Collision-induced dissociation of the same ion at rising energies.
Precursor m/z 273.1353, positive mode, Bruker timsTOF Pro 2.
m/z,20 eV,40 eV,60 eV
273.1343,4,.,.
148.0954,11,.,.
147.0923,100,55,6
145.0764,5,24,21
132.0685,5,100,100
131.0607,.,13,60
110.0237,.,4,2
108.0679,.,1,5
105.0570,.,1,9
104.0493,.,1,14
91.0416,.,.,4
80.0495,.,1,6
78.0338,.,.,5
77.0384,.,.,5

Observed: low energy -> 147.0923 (C9H11N2+) base peak; high energy -> 132.0685 (C8H8N2+) base peak.
Question: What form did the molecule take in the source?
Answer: [M+H]+
Question: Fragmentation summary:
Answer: 147.0923 C9H11N2+, 145.0764 C9H9N2+, 132.0685 C8H8N2+, 131.0607 C8H7N2+, 104.0493 C7H6N+
Question: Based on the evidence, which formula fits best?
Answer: C14H16N4O2
Question: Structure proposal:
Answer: Cc1ccnc(C(NC(=O)c2cc(C)on2)C2CC2)n1
